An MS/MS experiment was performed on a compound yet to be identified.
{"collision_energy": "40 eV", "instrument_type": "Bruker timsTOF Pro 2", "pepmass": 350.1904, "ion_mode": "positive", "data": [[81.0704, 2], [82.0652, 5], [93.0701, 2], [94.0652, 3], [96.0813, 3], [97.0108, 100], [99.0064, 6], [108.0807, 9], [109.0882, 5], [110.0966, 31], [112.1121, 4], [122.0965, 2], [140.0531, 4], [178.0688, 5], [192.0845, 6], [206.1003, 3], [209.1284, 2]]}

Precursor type [M+H]+; M(neutral) = 350.1904 - 1.0073 = 349.1831 Da.
39 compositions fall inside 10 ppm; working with C18H27N3O2S (+2.1 ppm; RDBE 7).
Identify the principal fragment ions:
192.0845 C11H14NS+, loss of C7H14N2O2
178.0688 C10H12NS+, loss of C8H16N2O2
110.0966 C7H12N+, loss of C11H16N2O2S
109.0882 C7H11N+, loss of C11H17N2O2S
108.0807 C7H10N+, loss of C11H18N2O2S
97.0108 C5H5S+, loss of C13H23N3O2
82.0652 C5H8N+, loss of C13H20N2O2S
Substructures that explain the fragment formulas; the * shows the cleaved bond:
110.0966 *C1CC12CCNCC2
109.0882 *C1CC12CCNCC2
108.0807 *C1CC12CCNCC2
97.0108 *Cc1ccsc1
Confirmed: O=C(CN(Cc1ccsc1)C1CC12CCNCC2)N1CCOCC1 (C18H27N3O2S).
